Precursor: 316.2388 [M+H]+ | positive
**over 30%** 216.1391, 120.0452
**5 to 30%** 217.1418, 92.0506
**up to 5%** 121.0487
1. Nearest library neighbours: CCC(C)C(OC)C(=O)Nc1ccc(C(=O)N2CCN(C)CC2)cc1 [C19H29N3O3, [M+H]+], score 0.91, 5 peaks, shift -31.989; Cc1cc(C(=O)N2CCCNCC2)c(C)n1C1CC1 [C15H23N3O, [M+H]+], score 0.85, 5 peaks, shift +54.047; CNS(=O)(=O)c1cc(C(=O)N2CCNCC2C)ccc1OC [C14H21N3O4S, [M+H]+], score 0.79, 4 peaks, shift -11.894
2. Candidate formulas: C19H29N3O (+1.5 ppm), C16H30FN3O2 (-2.2 ppm), C9H27F2N9O (+2.7 ppm), C17H34NO2P (-3.8 ppm), C14H29F4N3 (+5.6 ppm); 8 CHNOPSFCl formulas within 10 ppm
3. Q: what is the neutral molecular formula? C19H29N3O
4. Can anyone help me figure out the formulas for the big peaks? 216.1391 C14H18NO+; 120.0452 C7H6NO+; 92.0506 C6H6N+
5. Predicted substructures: amide, tertiary amine, aniline nitrogen, benzene ring, piperazine
6. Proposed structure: CC1CCC(Nc2ccc(C(=O)N3CCN(C)CC3)cc2)CC1
7. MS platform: Bruker timsTOF Pro 2
8. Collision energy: 40 eV
9. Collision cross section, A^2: 188.1
